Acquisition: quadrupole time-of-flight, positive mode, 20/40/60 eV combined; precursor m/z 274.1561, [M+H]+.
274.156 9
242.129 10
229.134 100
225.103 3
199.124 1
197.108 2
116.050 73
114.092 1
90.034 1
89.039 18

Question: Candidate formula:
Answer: C15H19N3O2
Question: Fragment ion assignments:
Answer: 242.129 C14H16N3O+; 229.134 C14H17N2O+; 116.050 C8H6N+; 89.039 C7H5+
Question: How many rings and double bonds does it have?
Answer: 8
Question: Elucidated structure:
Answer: COCC1(C(N)=O)CCCN1Cc1ccc(C#N)cc1
